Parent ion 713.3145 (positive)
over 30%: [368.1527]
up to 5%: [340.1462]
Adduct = [2M+Na]+
Neutral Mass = 345.1623
Formula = C17H23N5OS
Precursor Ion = C34H46N10NaO2S2+
Fragments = 368.1527 C17H23N5NaOS+
Groups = amide, thioether, benzene ring
Smiles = CC1CCC(NC(=O)CSCc2nnnn2-c2ccccc2)CC1
Instrument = Bruker timsTOF Pro 2
Collision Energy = stepped 20/40/60 eV
Ccs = 276.0
